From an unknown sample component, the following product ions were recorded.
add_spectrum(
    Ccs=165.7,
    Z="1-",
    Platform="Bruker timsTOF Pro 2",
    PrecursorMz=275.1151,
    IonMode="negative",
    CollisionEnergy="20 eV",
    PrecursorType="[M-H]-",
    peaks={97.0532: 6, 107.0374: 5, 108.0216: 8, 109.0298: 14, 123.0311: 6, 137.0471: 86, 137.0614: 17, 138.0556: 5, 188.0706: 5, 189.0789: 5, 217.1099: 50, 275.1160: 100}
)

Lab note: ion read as [M-H]-, so M = 275.1151 + 1.0073 = 276.1224 Da.
Within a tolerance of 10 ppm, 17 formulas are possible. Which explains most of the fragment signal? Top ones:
C13H16N4O3 +0.5 ppm, 100%
C8H17ClN8O +3.6 ppm, 100%
C10H17FN4O4 -3.6 ppm, 98%
Fragment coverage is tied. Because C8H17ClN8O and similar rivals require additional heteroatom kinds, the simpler C13H16N4O3 is chosen (+0.5 ppm; RDBE 8).
The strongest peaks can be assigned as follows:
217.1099 C11H13N4O-, loss of C2H2O2
137.0614 C8H9O2-, loss of C5H6N4O
137.0471 C5H5N4O-, loss of C8H10O2
109.0298 C6H5O2-, loss of C7H10N4O
108.0216 C4H2N3O-, loss of C9H13NO2
Compound: CCOc1ccccc1OCC(=O)Nc1n[nH]c(C)n1; Formula: C13H16N4O3
